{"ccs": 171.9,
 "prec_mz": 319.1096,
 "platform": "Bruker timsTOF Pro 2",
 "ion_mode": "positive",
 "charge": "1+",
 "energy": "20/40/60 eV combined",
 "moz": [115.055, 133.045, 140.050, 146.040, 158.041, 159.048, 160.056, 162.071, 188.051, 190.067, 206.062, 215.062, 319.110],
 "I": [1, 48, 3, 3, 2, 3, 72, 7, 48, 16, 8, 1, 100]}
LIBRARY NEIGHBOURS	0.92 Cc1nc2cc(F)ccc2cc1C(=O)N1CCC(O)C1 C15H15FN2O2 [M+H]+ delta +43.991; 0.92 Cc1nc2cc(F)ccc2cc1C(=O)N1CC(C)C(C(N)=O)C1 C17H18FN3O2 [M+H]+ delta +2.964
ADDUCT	[M+H]+
NEUTRAL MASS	318.1016
CANDIDATE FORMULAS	C13H16F2N2O5 (-1.3 ppm), C17H11FN6 (-1.9 ppm), C16H15FN2O4 (+2.3 ppm), C13H16F6O2 (-9.8 ppm); 68 CHNOPSFCl formulas within 10 ppm
FORMULA	C16H15FN2O4
SMILES	Cc1nc2cc(F)ccc2cc1C(=O)N1CCOCC1C(=O)O
NAME	4-(7-fluoro-2-methylquinoline-3-carbonyl)morpholine-3-carboxylic acid
